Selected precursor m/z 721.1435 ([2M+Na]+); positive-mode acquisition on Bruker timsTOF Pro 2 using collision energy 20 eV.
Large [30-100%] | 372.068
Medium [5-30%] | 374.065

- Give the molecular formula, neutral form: C17H16FNO4S
